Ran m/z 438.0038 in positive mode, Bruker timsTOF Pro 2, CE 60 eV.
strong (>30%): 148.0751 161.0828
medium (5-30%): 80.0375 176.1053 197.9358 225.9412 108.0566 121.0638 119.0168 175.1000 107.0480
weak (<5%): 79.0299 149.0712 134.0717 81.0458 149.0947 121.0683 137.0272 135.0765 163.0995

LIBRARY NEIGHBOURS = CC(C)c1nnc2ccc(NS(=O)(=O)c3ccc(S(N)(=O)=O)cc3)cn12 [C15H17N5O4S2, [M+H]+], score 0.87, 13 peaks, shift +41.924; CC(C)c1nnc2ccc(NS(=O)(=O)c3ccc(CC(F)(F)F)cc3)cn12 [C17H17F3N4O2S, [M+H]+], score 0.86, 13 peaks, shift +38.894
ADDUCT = [M+H]+
NEUTRAL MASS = 436.9957
FORMULA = C16H13BrFN5O2S
FRAGMENTS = 197.9358 C7H2BrFN+
GROUPS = nitrile, sulfonamide, benzene ring, pyridine, aryl fluoride, aryl bromide
SMILES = CC(C)c1nnc2ccc(NS(=O)(=O)c3cc(Br)c(C#N)cc3F)cn12
